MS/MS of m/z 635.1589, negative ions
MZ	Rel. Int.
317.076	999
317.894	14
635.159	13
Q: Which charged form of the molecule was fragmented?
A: [2M-H]-
Q: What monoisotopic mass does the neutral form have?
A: 318.0827
Q: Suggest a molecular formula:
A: C13H13F3N2O4
Q: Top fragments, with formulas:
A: 317.076 C13H12F3N2O4-
Q: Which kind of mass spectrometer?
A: Bruker timsTOF Pro 2
Q: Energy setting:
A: 20 eV
Q: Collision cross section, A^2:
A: 228.3
